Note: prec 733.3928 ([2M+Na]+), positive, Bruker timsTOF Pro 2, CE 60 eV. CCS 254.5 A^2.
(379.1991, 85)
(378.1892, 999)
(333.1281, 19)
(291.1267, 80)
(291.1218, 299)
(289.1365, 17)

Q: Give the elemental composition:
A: C19H25N5O2
Q: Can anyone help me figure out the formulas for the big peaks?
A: 291.1218 C15H16N4NaO+
Q: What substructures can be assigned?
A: amide; alcohol; pyridine; piperidine; pyrimidine
Q: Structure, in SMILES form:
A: c1cccnc1-c1nc(C)cc(N2CCCC(O)(CC(=O)N(C)C)C2)n1
Q: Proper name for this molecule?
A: 2-{3-hydroxy-1-[6-methyl-2-(pyridin-2-yl)pyrimidin-4-yl]piperidin-3-yl}-N,N-dimethylacetamide
